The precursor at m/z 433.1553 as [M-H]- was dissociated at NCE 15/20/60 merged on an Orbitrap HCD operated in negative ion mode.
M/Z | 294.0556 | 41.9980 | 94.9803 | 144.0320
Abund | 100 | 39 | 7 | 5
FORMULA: C20H26N4O5S
SMILES: CC1CCC(NC(=O)c2nnc(-c3ccc(S(=O)(=O)N4CCOCC4)cc3)o2)CC1
NAME: N-(4-METHYLCYCLOHEXYL)-5-[4-(MORPHOLINE-4-SULFONYL)PHENYL]-1,3,4-OXADIAZOLE-2-CARBOXAMIDE
